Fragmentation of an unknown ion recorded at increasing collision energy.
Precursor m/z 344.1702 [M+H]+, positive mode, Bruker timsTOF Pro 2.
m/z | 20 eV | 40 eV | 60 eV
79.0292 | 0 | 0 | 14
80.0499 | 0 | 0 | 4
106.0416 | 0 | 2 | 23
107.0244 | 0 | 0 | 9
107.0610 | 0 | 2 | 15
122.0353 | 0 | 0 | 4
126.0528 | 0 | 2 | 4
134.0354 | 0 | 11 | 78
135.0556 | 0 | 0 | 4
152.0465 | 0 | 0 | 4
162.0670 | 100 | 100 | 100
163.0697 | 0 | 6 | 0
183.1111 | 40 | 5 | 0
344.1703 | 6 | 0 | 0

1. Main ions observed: 183.1111 C7H14F3N2+; 162.0670 C8H8N3O+; 134.0354 C6H4N3O+; 79.0292 C4H3N2+
2. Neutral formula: C15H20F3N5O
3. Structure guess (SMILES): CC1CN(C(=O)Nc2cnc(C3CC3)nc2)CCN1CC(F)(F)F
